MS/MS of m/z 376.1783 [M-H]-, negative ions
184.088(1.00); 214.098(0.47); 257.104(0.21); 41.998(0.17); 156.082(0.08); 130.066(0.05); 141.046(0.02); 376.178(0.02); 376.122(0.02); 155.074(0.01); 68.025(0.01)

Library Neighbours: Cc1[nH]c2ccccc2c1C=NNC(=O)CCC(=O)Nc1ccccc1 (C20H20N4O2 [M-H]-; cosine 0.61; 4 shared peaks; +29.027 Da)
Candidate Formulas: C14H28F4N3O2P (+0.1 ppm), C21H23N5O2 (+1.1 ppm), C15H30F3NO4S (+2.2 ppm), C21H31NOS2 (+2.3 ppm), C20H27NO6 (+4.6 ppm); 32 CHNOPSFCl formulas within 5 ppm
Formula: C21H23N5O2
Fragments: 257.104 C13H13N4O2-, 214.098 C12H12N3O-, 184.088 C11H10N3-, 41.998 CNO-
Diagnostic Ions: 41.998 = cyanate
Rdbe: 13
Groups: urea, benzene ring, pyridine, pyrazole
Smiles: Cc1cnccc1CCNC(=O)Nc1cccc(-c2n[nH]c3c2COCC3)c1
Instrument: Orbitrap ID-X, MSn scans merged into one pseudo-MS2
Collision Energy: merged NCE 15/20/40/60
